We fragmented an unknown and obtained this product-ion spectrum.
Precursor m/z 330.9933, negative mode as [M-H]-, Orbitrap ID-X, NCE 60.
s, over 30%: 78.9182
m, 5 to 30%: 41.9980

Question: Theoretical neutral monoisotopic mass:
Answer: 332.0008
Question: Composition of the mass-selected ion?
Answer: C11H12BrN2O5-
Question: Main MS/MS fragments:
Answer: 78.9182 Br-; 41.9980 CNO-
Question: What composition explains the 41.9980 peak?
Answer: CNO-
Question: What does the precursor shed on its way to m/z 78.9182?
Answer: C11H12N2O5
Question: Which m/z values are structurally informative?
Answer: 78.9182 = bromide; 41.9980 = cyanate
Question: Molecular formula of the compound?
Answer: C11H13BrN2O5
Question: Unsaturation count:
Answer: 6
Question: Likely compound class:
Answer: Pyrimidine nucleosides / Pyrimidine 2-deoxyribonucleosides
Question: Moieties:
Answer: alcohol, pyrimidine
Question: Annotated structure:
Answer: O=c1[nH]c(=O)n(C2CC(O)C(CO)O2)cc1C=CBr
Question: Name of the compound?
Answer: Brivudine
